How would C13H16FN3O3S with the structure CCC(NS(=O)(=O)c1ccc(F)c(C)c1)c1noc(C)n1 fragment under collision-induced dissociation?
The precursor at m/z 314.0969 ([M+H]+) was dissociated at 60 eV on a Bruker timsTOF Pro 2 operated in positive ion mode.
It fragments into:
83.0302 42
89.0399 5
109.0456 100 <C7H6F+>
Ion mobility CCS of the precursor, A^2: 168.8
